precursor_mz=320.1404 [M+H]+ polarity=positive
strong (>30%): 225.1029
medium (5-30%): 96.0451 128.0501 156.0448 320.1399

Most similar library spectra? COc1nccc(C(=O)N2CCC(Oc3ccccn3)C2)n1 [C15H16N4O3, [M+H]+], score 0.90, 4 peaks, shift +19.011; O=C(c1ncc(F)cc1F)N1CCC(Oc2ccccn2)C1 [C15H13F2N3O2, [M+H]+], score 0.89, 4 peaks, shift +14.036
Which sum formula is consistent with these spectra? C19H17N3O2
Formula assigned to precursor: C19H18N3O2+
Product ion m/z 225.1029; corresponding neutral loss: C5H5NO
Which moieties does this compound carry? amide, benzene ring, pyridine, pyrrolidine
Proper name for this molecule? 1-[(3R)-3-(pyridin-4-yloxy)pyrrolidine-1-carbonyl]isoquinoline
Elucidated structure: O=C(c1nccc2ccccc12)N1CCC(Oc2ccncc2)C1
MS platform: Bruker timsTOF Pro 2
CE: 20 eV
Collision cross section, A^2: 178.3
